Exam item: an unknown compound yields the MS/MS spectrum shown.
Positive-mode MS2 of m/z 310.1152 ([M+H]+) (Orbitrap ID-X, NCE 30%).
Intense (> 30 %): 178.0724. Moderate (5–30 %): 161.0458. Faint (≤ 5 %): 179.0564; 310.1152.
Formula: C12H15N5O5
Smiles: Nc1ncnc2c1c(C(N)=O)cn2C1OC(CO)C(O)C1O
Name: sangivamycin
